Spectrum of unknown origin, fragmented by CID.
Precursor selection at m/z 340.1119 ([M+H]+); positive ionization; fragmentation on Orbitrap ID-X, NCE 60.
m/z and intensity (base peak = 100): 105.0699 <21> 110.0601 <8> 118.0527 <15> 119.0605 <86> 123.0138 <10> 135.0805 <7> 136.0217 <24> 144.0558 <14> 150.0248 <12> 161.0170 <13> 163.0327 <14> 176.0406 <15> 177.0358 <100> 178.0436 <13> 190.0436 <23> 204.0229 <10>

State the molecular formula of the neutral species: C18H17N3O2S. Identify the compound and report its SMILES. c1(C)ccc(OCC(=O)Nc2ncc(-c3ccccn3)s2)c(C)c1.
